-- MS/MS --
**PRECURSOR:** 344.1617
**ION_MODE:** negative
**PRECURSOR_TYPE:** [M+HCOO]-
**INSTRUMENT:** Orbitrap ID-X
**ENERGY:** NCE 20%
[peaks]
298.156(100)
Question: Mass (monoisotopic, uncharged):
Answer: 299.1634
Question: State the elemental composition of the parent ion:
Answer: C18H22N3O4-
Question: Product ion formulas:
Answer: 298.156 C17H20N3O2-
Question: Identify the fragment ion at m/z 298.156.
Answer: C17H20N3O2-
Question: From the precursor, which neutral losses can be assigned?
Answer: CH2O2 (formic acid from the adduct) to 298.156
Question: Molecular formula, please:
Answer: C17H21N3O2
Question: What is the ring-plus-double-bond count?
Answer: 9
Question: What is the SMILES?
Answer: Cc1cc(C)c(-c2cc(NC(=O)C3CCOC3)n[nH]2)cc1C
